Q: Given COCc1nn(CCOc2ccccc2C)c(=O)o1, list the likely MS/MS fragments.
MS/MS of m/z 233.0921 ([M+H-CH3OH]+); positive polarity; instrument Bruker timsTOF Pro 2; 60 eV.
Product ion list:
pic 65.038 intensité 0.15, pic 77.039 intensité 1.00, pic 79.054 intensité 0.08, pic 91.055 intensité 0.90, pic 93.070 intensité 0.16, pic 99.019 intensité 0.06, pic 101.040 intensité 0.11, pic 105.070 intensité 0.39,
pic 106.064 intensité 0.11, pic 107.049 intensité 0.19, pic 117.058 intensité 0.14, pic 118.064 intensité 0.19
CCS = 160.8
